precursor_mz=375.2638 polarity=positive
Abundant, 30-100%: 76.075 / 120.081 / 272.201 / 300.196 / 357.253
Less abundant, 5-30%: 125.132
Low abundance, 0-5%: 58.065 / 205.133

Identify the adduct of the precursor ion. [M+H]+. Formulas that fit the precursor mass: C22H34N2O3 (-1.1 ppm), C17H35ClN6O (+1.2 ppm), C15H31FN8O2 (+3.0 ppm), C19H35FN2O4 (-4.2 ppm); 10 CHNOPSFCl formulas within 5 ppm. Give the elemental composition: C22H34N2O3. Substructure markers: 120.081 = phenylalanine immonium. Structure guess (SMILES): CC(CO)NC(=O)C(Cc1ccccc1)NC(=O)C1CCC(C(C)C)CC1. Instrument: Orbitrap ID-X. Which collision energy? 20% (normalized).
